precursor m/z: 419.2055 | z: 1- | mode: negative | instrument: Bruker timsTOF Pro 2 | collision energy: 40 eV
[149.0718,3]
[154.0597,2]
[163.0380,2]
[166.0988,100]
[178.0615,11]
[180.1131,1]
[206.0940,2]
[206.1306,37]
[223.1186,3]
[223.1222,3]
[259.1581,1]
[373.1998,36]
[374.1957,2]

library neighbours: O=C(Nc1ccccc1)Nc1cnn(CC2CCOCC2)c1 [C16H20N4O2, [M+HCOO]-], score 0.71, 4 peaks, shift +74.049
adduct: [M+HCOO]-
neutral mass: 374.2066
formula: C18H26N6O3
fragments: 373.1998 C18H25N6O3-, 206.1306 C11H16N3O-, 178.0615 C8H8N3O2-, 166.0988 C8H12N3O-, 149.0718 C8H9N2O-
neutral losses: CH2O2 (formic acid from the adduct) to 373.1998
smiles: c1c(N2CCC(NC(=O)CCc3cn(C)nc3C)C2)n(C)c(=O)n(C)c1=O
